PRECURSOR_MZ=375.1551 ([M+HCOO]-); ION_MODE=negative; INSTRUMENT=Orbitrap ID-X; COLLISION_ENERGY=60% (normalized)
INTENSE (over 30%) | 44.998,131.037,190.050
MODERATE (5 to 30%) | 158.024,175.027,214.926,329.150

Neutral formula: C18H22N2O4. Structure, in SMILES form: COC(=O)c1cc2cc(NC(=O)CCC3CCNCC3)ccc2o1.
